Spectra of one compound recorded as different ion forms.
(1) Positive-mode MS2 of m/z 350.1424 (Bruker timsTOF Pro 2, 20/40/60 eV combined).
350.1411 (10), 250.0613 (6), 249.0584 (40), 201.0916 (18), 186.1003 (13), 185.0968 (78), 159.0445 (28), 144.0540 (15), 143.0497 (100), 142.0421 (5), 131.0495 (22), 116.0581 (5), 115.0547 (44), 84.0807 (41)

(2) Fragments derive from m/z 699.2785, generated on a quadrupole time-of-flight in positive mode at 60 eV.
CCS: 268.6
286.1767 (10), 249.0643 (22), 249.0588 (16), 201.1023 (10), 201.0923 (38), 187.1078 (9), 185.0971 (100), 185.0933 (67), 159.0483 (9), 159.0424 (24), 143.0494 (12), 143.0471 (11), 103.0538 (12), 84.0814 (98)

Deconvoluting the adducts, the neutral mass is 349.1351 from 350.1424 as [M+H]+, 349.1356 from 699.2785 as [2M+H]+.
{"formula": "C18H23NO4S", "fragments": "from the [M+H]+ precursor, 249.0584 C13H13O3S+; 185.0968 C13H13O+; 143.0497 C10H7O+; 115.0547 C9H7+; 84.0807 C5H10N+", "smiles": "CCCOc1ccc2cc(S(=O)(=O)NCC3CCCO3)ccc2c1", "name": "N-[(oxolan-2-yl)methyl]-6-propoxynaphthalene-2-sulfonamide"}
